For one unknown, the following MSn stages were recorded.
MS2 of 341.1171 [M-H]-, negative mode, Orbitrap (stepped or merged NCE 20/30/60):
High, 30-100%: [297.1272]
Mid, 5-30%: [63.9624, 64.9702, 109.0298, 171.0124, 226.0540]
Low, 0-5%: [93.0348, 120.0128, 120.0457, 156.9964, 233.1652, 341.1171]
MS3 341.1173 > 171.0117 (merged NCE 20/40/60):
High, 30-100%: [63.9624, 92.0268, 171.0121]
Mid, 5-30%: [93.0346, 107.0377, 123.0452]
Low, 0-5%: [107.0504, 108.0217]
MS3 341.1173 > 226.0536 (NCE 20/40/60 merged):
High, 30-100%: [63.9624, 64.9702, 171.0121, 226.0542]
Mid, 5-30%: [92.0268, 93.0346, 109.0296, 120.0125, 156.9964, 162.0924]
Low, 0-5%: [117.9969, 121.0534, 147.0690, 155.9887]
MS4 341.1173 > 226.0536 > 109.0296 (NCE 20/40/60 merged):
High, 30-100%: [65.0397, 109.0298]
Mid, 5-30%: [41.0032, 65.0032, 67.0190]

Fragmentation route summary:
C15H21N2O5S- -(C8H14N2O2)-> C7H7O3S-
C15H21N2O5S- -(C5H9NO2)-> C10H12NO3S- -(C4H7NOS)-> C6H5O2-
{"formula": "C15H22N2O5S", "smiles": "COc1ccc(C(=O)O)c(S(=O)(=O)NCC2CC(N(C)C)C2)c1"}
